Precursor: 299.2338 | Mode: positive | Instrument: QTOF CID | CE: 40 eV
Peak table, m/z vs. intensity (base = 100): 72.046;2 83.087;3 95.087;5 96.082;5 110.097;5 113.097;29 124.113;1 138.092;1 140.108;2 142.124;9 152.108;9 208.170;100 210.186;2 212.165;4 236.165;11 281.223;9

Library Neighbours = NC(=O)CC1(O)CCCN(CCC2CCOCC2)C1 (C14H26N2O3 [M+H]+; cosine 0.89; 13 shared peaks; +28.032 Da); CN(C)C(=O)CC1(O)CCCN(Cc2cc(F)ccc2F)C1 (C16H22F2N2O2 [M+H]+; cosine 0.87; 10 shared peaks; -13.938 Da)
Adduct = [M+H]+
Formula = C16H30N2O3
Precursor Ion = C16H31N2O3+
Smiles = CN(C)C(=O)CC1(O)CCCN(CCC2CCOCC2)C1
Name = 2-{3-hydroxy-1-[2-(oxan-4-yl)ethyl]piperidin-3-yl}-N,N-dimethylacetamide
